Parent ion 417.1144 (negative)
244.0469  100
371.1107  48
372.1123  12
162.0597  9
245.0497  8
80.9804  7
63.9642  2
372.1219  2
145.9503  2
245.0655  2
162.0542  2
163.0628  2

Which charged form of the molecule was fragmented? [M+HCOO]-. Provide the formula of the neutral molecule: C16H24N2O4S2. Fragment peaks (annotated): 371.1107 C16H23N2O4S2-, 244.0469 C10H14NO2S2-, 162.0597 C6H12NO2S-. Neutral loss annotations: CH2O2 (formic acid from the adduct) to 371.1107. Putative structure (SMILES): CC1CCN(S(=O)(=O)c2ccc(C(=O)NCC3(C)COC3)s2)CC1. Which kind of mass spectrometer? Bruker timsTOF Pro 2. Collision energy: stepped 20/40/60 eV. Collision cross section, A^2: 267.9.
